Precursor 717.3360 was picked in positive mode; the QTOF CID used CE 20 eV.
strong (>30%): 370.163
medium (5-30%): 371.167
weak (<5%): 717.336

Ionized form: [2M+Na]+
Anyone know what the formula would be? C19H25NO5
Fragmentation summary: 370.163 C19H25NNaO5+
